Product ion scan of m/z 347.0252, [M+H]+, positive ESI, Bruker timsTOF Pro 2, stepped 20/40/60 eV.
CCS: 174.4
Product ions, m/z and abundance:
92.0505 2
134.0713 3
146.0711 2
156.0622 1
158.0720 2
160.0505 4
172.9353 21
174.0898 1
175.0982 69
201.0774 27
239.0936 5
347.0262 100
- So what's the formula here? C13H11BrN6O
- Canonical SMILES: Cn1cnnc1-c1cccc(NC(=O)c2[nH]ncc2Br)c1
